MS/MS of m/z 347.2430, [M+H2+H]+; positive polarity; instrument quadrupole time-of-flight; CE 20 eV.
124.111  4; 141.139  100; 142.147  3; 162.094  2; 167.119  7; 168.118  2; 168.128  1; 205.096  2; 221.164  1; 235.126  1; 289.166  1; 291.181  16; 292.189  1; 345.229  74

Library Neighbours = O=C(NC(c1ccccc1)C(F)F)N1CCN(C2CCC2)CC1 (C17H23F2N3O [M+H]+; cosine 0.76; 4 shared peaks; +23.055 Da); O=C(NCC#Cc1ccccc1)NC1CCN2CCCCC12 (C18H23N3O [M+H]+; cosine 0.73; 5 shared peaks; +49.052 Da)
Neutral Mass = 344.2212
Formula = C19H28N4O2
Fragments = 291.181 C15H23N4O2+; 167.119 C9H15N2O+; 141.139 C8H17N2+; 124.111 C8H14N+
Smiles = c1(OCC2CC2)cc(CNC(=O)NC2CCN(CC3CC3)C2)ccn1
